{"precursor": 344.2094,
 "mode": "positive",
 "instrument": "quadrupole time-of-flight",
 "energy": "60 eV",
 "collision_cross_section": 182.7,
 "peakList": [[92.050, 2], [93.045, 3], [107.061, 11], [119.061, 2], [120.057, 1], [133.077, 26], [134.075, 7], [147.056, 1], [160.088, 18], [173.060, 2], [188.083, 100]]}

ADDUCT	[M+H]+
FORMULA	C18H25N5O2
SMILES	Cc1cc(C)n2nc(C)c(C(=O)NCC3CN(C4CC4)CCO3)c2n1
